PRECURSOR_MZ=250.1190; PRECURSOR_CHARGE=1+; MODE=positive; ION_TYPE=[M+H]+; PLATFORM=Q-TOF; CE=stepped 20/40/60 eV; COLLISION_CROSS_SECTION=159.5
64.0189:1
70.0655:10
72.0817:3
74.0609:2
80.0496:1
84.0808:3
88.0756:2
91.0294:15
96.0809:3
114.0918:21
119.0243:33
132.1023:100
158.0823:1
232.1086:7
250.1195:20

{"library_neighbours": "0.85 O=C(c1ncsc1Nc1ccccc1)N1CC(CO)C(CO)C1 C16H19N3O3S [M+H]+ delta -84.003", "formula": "C12H15N3O3", "smiles": "CC1CN(C(=O)c2cc(C#N)c[nH]2)CC(CO)O1", "name": "5-[2-(hydroxymethyl)-6-methylmorpholine-4-carbonyl]-1H-pyrrole-3-carbonitrile"}
